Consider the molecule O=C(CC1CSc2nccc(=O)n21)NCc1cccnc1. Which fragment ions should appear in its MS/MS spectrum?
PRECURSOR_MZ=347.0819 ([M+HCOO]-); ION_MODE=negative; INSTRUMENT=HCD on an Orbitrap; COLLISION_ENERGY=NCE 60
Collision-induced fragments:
(201.0773 : 0.467) (132.0560 : 1.000) [C7H6N3-] (126.9965 : 0.033) [C4H3N2OS-] (122.0353 : 0.021) (95.0244 : 0.128) [C4H3N2O-]
(57.9751 : 0.028) (44.9977 : 0.366)
